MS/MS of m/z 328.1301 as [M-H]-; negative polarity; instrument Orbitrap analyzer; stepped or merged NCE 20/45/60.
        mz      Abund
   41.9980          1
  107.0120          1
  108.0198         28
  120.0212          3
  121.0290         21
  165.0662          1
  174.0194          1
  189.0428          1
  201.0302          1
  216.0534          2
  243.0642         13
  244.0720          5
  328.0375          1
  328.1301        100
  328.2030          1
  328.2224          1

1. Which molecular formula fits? C17H19N3O4
2. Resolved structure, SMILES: COC(=O)c1ccc(C(=O)Nc2cnn(C3CCOCC3)c2)cc1
